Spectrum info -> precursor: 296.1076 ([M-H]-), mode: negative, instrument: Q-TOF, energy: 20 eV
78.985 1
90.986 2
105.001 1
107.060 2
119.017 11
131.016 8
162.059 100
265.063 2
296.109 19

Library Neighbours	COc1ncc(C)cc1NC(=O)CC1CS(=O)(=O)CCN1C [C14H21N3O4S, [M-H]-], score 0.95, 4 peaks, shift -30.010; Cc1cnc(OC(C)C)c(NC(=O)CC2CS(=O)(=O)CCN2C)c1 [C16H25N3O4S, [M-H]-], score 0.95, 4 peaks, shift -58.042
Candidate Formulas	C13H19N3O3S (+0.6 ppm), C11H21F2N3S2 (+1.3 ppm), C8H14F3N7O2 (-4.1 ppm), C15H20ClNO3 (+5.7 ppm), C13H19F4NS (-8.6 ppm); 33 CHNOPSFCl formulas within 10 ppm
Formula	C13H19N3O3S
Fragments	162.059 C6H12NO2S-; 131.016 C5H7O2S-; 119.017 C4H7O2S-
Groups	amide; sulfone; tertiary amine; pyridine
Smiles	Cc1ncccc1NC(=O)CC1CS(=O)(=O)CCN1C
